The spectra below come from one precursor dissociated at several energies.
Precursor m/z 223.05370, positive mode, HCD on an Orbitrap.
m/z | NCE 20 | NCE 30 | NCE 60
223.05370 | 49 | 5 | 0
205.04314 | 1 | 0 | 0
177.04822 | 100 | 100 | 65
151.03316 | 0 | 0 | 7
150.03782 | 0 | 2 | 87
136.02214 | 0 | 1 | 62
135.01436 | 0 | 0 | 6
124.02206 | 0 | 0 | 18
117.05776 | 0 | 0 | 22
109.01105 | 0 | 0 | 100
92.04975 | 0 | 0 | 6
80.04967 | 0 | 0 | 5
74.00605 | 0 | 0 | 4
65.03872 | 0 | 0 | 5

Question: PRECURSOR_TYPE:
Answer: [M+H]+
Question: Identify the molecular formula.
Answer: C10H10N2O2S
Question: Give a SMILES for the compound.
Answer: Cn1cc(-c2csc(C)n2)cc1C(=O)O
